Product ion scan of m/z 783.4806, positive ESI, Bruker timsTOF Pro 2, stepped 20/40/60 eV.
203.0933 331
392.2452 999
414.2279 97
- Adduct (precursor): [2M+H]+
- Neutral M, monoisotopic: 391.2372
- Which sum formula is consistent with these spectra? C23H29N5O
- What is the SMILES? CCn1cc(-c2nn(C)cc2C(=O)NCC2(Cc3ccccc3)CCCC2)cn1
